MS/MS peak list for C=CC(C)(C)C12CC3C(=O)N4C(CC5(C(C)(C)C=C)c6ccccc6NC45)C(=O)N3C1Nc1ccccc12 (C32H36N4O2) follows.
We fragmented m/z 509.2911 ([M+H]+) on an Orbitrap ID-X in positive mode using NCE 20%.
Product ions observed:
strong (>30%): 198.1279 373.1663 385.1663 441.2286
medium (5-30%): 130.0654 144.0809 196.1124 254.0927 266.1908 397.1666 453.2286 509.2911
